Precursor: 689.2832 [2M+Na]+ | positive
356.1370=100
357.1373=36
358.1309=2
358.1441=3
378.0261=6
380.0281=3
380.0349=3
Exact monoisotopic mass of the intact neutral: 333.1477. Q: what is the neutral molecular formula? C20H19N3O2. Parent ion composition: C40H38N6NaO4+. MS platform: Bruker timsTOF Pro 2. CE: 20/40/60 eV combined. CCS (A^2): 253.3.
